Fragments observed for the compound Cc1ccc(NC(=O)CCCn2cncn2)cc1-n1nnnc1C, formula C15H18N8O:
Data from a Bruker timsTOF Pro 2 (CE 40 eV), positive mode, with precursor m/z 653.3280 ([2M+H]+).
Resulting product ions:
dominant at m/z 230.1294.
intermediate at m/z 138.0646 231.1259 284.1504 327.1690.
minor at m/z 110.0738 145.0774 161.0924 188.0809 189.0991 285.1446.
Collision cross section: 235.8
